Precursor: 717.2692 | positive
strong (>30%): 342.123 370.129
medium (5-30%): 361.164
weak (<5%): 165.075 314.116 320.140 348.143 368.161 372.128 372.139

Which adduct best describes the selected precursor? [2M+Na]+. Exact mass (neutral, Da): 347.1394. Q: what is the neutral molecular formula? C16H18FN5O3. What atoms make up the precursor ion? C32H36F2N10NaO6+. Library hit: methyl 1-{2-[5-(3-fluorophenyl)-2H-1,2,3,4-tetrazol-2-yl]acetyl}piperidine-4-carboxylate. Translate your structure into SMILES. COC(=O)C1CCN(C(=O)Cn2nnc(-c3cccc(F)c3)n2)CC1. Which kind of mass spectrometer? Bruker timsTOF Pro 2. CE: 20/40/60 eV combined. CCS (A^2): 258.1.
